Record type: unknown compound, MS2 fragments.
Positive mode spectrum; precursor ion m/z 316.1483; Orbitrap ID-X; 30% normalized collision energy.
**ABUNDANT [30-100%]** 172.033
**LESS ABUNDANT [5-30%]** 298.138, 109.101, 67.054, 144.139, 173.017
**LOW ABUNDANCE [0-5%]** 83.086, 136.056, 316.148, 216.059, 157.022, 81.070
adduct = [M+H]+
neutral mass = 315.1401
precursor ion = C16H24ClFNO2+
fragments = 298.138 C16H22ClFNO+; 172.033 C8H8ClFN+; 144.139 C8H18NO+; 109.101 C8H13+; 67.054 C5H7+
neutral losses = H2O (water) to 298.138
formula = C16H23ClFNO2
rdbe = 5
groups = alcohol, secondary amine, benzene ring, aryl fluoride, aryl chloride
smiles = OCC(NCC(O)c1ccc(F)cc1Cl)C1CCCCC1
